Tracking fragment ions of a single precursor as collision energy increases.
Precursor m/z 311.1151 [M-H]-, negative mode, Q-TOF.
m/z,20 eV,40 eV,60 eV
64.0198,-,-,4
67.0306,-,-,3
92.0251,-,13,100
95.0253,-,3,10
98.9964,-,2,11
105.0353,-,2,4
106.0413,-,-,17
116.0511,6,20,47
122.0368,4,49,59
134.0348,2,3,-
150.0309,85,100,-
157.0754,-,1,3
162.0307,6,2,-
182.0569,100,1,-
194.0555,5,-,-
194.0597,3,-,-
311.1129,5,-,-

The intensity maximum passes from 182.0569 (C7H8N3O3-) at low energy to 92.0251 (C4H2N3-) at high energy.
1. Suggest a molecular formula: C16H16N4O3
2. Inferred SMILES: c12ccccc1[nH]cc2CC(NC(=O)c1cc[nH]n1)C(=O)OC
